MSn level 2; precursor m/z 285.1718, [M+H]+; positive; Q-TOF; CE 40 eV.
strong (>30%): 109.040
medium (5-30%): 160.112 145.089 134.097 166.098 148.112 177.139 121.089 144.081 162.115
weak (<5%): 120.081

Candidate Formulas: C16H20N4O (+2.9 ppm), C12H25FO6 (+3.5 ppm), C15H24O5 (+7.6 ppm); 16 CHNOPSFCl formulas within 10 ppm
Formula: C16H20N4O
Precursor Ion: C16H21N4O+
Fragments: 166.098 C8H12N3O+, 160.112 C11H14N+, 145.089 C10H11N+, 134.097 C9H12N+, 109.040 C5H5N2O+
Smiles: Cc1[nH]ncc1C(=O)N1Cc2ccccc2N(C)CC1C
